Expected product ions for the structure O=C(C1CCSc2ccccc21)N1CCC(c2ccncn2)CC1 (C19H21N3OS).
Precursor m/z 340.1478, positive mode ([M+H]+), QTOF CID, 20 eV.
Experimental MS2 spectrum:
149.042 | 1.00 (C9H9S+)
340.150 | 0.49 (C19H22N3OS+)
177.040 | 0.14 (C10H9OS+)
186.072 | 0.07
161.073 | 0.06
CCS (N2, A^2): 180.7
